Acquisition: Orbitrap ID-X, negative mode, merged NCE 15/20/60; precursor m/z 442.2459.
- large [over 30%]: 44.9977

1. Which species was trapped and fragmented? [M+HCOO]-
2. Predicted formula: C22H31N5O2
3. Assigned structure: CCNc1cc(N2CCC(CCC(=O)NCc3ccc(OC)cc3)CC2)ncn1
4. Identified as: 3-{1-[6-(ETHYLAMINO)PYRIMIDIN-4-YL]PIPERIDIN-4-YL}-N-[(4-METHOXYPHENYL)METHYL]PROPANAMIDE
